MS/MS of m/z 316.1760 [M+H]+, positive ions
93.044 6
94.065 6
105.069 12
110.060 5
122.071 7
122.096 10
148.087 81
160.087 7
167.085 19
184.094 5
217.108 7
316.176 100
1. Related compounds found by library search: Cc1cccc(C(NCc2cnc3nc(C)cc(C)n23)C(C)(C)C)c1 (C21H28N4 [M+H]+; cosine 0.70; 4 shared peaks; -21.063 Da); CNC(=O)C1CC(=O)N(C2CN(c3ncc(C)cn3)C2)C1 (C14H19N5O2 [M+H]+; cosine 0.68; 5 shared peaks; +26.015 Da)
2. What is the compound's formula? C16H21N5O2
3. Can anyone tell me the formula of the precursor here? C16H22N5O2+
4. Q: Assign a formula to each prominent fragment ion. 217.108 C11H13N4O+, 160.087 C9H10N3+, 148.087 C8H10N3+, 122.071 C6H8N3+, 110.060 C6H8NO+, 94.065 C6H8N+, 93.044 C5H5N2+
5. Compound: 2-(3,5-dimethyl-1,2-oxazol-4-yl)-N-methyl-N-[1-(6-methylpyridazin-3-yl)azetidin-3-yl]acetamide
6. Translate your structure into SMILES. Cc1ccc(N2CC(N(C)C(=O)Cc3c(C)noc3C)C2)nn1
7. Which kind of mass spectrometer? Orbitrap ID-X
8. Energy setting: merged NCE 20/30/45/60
